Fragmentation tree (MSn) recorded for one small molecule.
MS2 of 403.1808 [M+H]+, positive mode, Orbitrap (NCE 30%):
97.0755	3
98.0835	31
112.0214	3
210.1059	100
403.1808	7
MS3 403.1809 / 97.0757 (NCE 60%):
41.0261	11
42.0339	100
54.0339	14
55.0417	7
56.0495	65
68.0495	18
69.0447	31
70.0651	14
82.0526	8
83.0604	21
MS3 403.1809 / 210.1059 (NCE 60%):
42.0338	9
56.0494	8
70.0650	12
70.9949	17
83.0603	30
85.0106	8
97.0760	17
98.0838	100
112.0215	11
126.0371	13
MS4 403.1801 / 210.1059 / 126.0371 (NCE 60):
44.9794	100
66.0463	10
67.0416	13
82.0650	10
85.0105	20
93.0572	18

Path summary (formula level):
C20H27N4O3S+, minus C15H18N2O3S gives C5H9N2+
C20H27N4O3S+, minus C10H11NO3 gives C10H16N3S+, minus C4H8N2 gives C6H8NS+
formula	C20H26N4O3S
smiles	CCOC(=O)c1ccccc1NC(=O)CN1CCN(Cc2csc(C)n2)CC1
